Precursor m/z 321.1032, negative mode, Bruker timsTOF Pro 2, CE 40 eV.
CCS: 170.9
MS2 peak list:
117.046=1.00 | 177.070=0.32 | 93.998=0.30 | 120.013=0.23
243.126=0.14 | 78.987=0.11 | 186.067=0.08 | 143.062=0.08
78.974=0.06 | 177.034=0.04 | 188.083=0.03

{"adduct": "[M-H]-", "neutral_mass": "322.1100", "precursor_ion": "C14H17N4O3S-", "fragments": "243.126 C13H15N4O-, 177.070 C6H13N2O2S-, 120.013 C3H6NO2S-, 117.046 C7H5N2-, 93.998 CH4NO2S-", "formula": "C14H18N4O3S", "rdbe": "8", "groups": "amide, sulfonamide, benzene ring, pyrazole", "smiles": "C1CCN(S(C)(=O)=O)CCN1C(=O)c1n[nH]c2ccccc12"}
